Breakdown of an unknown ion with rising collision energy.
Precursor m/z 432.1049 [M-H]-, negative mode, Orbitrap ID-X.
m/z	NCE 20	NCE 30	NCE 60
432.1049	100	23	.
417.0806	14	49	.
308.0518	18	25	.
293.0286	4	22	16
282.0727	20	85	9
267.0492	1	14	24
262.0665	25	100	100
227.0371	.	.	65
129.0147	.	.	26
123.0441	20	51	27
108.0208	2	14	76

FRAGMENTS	417.0806 C21H14F3NO5-, 123.0441 C7H7O2-
FORMULA	C22H18F3NO5
SMILES	COc1cccc(Oc2ccc(C(F)(F)F)cc2NC(=O)c2ccc(O)c(OC)c2)c1
NAME	4-hydroxy-3-methoxy-N-[2-(3-methoxyphenoxy)-5-(trifluoromethyl)phenyl]benzamide
